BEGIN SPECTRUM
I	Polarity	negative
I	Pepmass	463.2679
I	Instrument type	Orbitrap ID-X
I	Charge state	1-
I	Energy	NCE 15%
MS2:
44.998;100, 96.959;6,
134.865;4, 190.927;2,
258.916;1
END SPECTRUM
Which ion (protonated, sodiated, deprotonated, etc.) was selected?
[M+HCOO]-
Exact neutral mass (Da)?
418.2692
Write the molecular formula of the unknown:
C21H34N6O3
Annotate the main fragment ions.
44.998 CHO2-
Annotated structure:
CCNc1cc(N2CCCC(CCC(=O)N3CCN(C(=O)OCC)CC3)C2)ncn1
